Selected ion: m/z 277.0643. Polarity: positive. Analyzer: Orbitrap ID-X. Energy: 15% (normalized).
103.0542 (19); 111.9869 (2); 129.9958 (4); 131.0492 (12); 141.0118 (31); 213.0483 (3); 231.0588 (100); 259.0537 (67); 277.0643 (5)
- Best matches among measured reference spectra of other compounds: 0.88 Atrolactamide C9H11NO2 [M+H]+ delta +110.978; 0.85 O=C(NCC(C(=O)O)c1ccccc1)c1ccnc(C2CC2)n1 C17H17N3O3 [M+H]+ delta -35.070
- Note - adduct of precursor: [M+H]+
- Possible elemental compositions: C11H6F2N6O (-0.3 ppm), C13H12N2O3S (+0.6 ppm), C13H9F5O (-1.2 ppm), C12H14ClFO4 (+2.0 ppm), C8H19Cl2N2O2P (+3.3 ppm); 24 CHNOPSFCl formulas within 5 ppm
- Neutral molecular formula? C13H12N2O3S
- State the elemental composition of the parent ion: C13H13N2O3S+
- Which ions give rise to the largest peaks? 259.0537 C13H11N2O2S+; 231.0588 C12H11N2OS+; 141.0118 C5H5N2OS+; 131.0492 C9H7O+; 103.0542 C8H7+
- Neutral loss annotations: H2O (water) to 259.0537, CH2O2 (formic acid (or H2O + CO)) to 231.0588
- Which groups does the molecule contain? carboxylic acid, amide, benzene ring, thiazole
- Suggested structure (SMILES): c1scnc1C(=O)NCC(C(=O)O)c1ccccc1
